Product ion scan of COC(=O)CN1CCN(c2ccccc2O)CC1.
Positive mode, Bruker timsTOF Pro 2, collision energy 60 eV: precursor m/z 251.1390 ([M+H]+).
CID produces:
[120.045,100] [91.055,89] [109.053,50] [80.050,49] [77.039,47] [93.034,38] [136.076,33] [65.039,29] [94.042,29] [117.058,28] [118.064,24] [92.049,21] [119.037,18] [108.082,18] [93.058,18] [79.055,18] [95.049,18] [70.065,17] [134.060,13] [94.066,13]
